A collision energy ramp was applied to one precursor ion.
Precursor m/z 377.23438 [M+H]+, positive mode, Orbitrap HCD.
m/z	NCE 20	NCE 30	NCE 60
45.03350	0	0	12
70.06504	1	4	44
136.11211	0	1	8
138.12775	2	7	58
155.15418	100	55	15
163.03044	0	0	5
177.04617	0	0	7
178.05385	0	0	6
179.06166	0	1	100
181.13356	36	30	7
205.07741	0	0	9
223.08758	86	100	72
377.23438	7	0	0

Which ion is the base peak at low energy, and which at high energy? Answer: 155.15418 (C9H19N2+) and 179.06166 (C9H8FN2O+), respectively.
Question: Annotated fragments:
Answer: 223.08758 C11H12FN2O2+; 181.13356 C10H17N2O+; 179.06166 C9H8FN2O+; 155.15418 C9H19N2+; 138.12775 C9H16N+; 70.06504 C4H8N+; 45.03350 C2H5O+
Question: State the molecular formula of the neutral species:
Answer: C20H29FN4O2
Question: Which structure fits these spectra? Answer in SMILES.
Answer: O=C(Nc1cc(F)cc(N2CCOCC2)c1)N1CCC(C2CCCN2)CC1
